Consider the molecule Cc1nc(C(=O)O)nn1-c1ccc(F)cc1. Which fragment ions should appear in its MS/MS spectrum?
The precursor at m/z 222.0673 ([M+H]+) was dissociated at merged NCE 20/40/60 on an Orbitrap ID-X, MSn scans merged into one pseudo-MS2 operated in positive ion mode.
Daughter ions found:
57.0134: 359
65.0385: 53
74.0149: 96
75.0228: 133 <C6H3+>
83.0290: 606
95.0290: 27 <C6H4F+>
108.0243: 26
113.0396: 131
121.0445: 26
123.0352: 110
135.0353: 328
176.0509: 21
222.0673: 999 <C10H9FN3O2+>
